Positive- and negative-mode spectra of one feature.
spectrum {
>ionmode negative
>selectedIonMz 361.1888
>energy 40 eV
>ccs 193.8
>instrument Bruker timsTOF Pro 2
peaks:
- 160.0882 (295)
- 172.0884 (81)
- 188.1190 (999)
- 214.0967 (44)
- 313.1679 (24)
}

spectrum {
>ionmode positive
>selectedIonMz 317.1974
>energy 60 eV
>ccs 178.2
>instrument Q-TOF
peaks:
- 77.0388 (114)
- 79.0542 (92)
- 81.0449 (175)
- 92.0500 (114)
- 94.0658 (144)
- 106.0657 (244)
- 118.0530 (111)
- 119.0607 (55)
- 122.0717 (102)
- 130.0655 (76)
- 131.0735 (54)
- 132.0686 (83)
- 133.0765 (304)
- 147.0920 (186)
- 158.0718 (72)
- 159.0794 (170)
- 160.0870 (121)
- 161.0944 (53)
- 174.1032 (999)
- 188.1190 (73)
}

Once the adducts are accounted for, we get 316.1906 from 361.1888 as [M+HCOO]-, 316.1901 from 317.1974 as [M+H]+.
Question: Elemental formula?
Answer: C17H24N4O2
Question: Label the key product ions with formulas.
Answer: from the [M+H]+ precursor, 174.1032 C10H12N3+, 160.0870 C9H10N3+, 106.0657 C7H8N+, 94.0658 C6H8N+, 92.0500 C6H6N+
Question: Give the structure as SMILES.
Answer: C(CC(=O)NCC(O)C1CC1)c1c(C)nc2cc(C)nn2c1C
